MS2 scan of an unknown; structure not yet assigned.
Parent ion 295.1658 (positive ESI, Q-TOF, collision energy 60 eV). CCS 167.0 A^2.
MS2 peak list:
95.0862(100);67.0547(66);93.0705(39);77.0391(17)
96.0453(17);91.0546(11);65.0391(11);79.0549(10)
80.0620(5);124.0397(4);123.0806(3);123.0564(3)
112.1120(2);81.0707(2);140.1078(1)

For [M+H]+ the neutral molecule weighs 295.1658 - 1.0073 = 294.1585.
Considering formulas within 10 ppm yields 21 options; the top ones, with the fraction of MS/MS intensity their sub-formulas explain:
C15H22N2O4 +1.9 ppm, 100%
C16H18N6 -2.6 ppm, 92%
C13H19FN6O -6.5 ppm, 100%
C15H23ClN4 -8.8 ppm, 93%
Candidate C15H22N2O4 preferred (+1.9 ppm, RDBE 6); candidates such as C13H19FN6O achieve the same coverage only with more heteroatom kinds.
Explaining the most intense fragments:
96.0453 C5H6NO+, loss of C10H17NO3
95.0862 C7H11+, loss of C8H12N2O4
93.0705 C7H9+, loss of C8H14N2O4
91.0546 C7H7+, loss of C8H16N2O4
77.0391 C6H5+, loss of C9H18N2O4
67.0547 C5H7+, loss of C10H16N2O4
65.0391 C5H5+, loss of C10H18N2O4
Explained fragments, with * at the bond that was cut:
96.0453 *Cc1cc(C)on1
95.0862 *C1CCCCCC1*
93.0705 *C1CCCCCC1*
67.0547 *CCCCC*
In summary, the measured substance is COC(=O)C1CCCCCC1NC(=O)Cc1cc(C)on1, of composition C15H22N2O4.
Stereochemistry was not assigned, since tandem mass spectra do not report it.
